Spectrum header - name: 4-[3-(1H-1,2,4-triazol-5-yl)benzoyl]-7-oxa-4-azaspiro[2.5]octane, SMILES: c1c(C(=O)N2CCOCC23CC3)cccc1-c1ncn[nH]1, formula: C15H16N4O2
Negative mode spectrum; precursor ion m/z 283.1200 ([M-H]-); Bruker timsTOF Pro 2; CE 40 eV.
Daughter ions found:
114.0349 7 | 115.0308 15 | 143.0494 100
144.0563 82 | 144.0606 14 | 145.0553 10
156.0569 23 | 169.0517 40 | 183.0679 22
186.0645 8 | 188.0486 15 | 283.1174 40
CCS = 189.3
